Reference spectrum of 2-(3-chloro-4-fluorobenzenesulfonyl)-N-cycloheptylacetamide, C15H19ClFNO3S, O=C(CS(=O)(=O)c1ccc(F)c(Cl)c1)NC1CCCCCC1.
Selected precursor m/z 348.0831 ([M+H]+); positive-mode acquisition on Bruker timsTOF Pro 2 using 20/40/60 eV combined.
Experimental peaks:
LARGE [above 30% of base peak]: m/z 251.990 [C8H8ClFNO3S+]
MEDIUM [5-30%]: m/z 97.102 [C7H13+] 128.991 [C6H3ClF+] 156.997 [C6H5O3S+] 192.953 [C6H3ClFO2S+]
SMALL [below 5%]: m/z 348.084 [C15H20ClFNO3S+]
Collision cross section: 181.3
